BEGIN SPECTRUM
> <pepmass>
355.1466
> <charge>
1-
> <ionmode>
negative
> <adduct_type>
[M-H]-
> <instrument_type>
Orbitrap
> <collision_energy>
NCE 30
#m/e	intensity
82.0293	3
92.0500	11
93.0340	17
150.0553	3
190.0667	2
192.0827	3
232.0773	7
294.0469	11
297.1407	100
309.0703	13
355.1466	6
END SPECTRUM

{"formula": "C20H21FN2O3", "groups": "amide, lactam, benzene ring, aryl fluoride", "smiles": "O=C(COc1ccccc1)NCC1CC(=O)N(Cc2ccc(F)cc2)C1"}
